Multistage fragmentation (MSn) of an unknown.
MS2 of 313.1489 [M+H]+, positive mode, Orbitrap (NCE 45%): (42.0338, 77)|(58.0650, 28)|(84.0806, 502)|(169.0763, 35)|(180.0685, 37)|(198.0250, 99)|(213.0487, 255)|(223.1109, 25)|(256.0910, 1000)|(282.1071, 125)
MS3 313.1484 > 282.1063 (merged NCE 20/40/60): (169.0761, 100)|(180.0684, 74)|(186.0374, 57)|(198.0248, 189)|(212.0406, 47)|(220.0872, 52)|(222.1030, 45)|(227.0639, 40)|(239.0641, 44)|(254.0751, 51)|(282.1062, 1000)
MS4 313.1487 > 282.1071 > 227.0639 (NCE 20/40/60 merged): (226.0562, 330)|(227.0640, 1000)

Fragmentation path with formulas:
C17H21N4S+ -(CH5N)-> C16H16N3S+ -(C3H5N)-> C13H11N2S+
Q: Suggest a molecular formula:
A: C17H20N4S
Q: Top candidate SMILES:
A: Cc1cc2c(s1)Nc1ccccc1N=C2N1CCN(C)CC1
Q: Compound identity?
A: olanzapine
